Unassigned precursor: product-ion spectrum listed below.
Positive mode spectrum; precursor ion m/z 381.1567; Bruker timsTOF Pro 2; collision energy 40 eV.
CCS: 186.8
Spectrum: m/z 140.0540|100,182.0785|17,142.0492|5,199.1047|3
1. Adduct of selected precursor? [M+H]+
2. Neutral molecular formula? C18H22F2N4OS
3. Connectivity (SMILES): n1c(C)csc1C(C)(C)NC(=O)NC1CCN(c2c(F)cccc2F)C1
